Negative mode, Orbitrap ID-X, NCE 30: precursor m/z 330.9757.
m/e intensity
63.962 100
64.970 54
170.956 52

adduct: [M-H]-
neutral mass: 331.9830
formula: C11H13BrN2O3S
precursor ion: C11H12BrN2O3S-
smiles: O=C(CC1CCS(=O)(=O)C1)Nc1ccc(Br)cn1
name: N-(5-bromopyridin-2-yl)-2-(1,1-dioxo-1lambda6-thiolan-3-yl)acetamide
